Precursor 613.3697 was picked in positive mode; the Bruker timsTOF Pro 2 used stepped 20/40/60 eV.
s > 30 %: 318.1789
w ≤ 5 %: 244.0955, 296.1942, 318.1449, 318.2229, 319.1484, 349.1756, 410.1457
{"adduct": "[2M+Na]+", "formula": "C15H25N3O3", "groups": "amide, lactam, tertiary amine, piperazine", "smiles": "C(=O)(CN1CCN(C)C(=O)C1)NCC12CCCC1OCC2"}
